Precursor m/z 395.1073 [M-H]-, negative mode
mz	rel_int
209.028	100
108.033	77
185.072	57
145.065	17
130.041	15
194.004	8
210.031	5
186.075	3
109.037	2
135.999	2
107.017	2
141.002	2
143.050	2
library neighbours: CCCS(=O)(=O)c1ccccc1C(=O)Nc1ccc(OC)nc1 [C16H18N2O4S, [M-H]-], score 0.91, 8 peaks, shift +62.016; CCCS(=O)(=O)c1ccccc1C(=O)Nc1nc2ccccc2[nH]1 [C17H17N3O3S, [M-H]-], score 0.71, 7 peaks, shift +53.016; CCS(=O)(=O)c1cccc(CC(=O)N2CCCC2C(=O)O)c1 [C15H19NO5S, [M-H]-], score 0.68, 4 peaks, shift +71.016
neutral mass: 396.1144
candidate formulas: C21H20N2O4S (+0.5 ppm), C11H24ClF2N4O5P (+1.2 ppm), C13H24N4O6S2 (+2.1 ppm), C16H23ClF6S (+8.2 ppm), C26H20O2S (-9.7 ppm); 182 CHNOPSFCl formulas within 10 ppm
formula: C21H20N2O4S
groups: amide, sulfone, benzene ring, pyridine
smiles: CCCS(=O)(=O)c1ccccc1C(=O)Nc1ccc(Oc2ccccc2)cn1
name: N-(5-phenoxypyridin-2-yl)-2-(propane-1-sulfonyl)benzamide
instrument: Bruker timsTOF Pro 2
collision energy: 40 eV
ccs: 198.3
